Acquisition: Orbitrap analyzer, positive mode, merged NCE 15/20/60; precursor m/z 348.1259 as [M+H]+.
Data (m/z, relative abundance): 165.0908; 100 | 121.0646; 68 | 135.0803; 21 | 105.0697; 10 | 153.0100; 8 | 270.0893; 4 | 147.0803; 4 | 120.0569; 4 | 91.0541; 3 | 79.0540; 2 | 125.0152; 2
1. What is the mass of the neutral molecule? 347.1191
2. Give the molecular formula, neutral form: C18H21NO4S
3. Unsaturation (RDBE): 9
4. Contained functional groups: amide; alcohol; methoxy; benzene ring; thiophene
5. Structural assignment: COc1ccc(C(CCO)NC(=O)c2cc3c(s2)CCOC3)cc1
